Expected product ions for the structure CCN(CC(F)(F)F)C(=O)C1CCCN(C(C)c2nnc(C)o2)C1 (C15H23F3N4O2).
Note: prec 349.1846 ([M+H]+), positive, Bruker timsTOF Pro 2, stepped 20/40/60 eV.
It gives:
82.0649 ... 3 / 110.0966 ... 28 / 138.0918 ... 6 / 140.0686 ... 3 / 265.1527 ... 100 / 349.1839 ... 3
Collision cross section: 177.0
